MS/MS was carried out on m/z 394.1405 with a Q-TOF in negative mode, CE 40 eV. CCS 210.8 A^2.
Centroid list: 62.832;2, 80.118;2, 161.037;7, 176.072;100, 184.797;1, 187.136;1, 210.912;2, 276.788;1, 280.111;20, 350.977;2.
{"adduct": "[M-H]-", "neutral_mass": "395.1481", "candidate_formulas": "C24H26ClNS (+0.8 ppm), C21H21N3O5 (-0.9 ppm), C11H25ClF3N7OS (-1.1 ppm), C10H26FN5O8S (-2.1 ppm), C11H27FN3O9P (+2.2 ppm); 125 CHNOPSFCl formulas within 10 ppm", "formula": "C21H21N3O5", "smiles": "CC1Oc2ccc(NC(=O)COc3ccc(N4CCCC4=O)cc3)cc2NC1=O"}
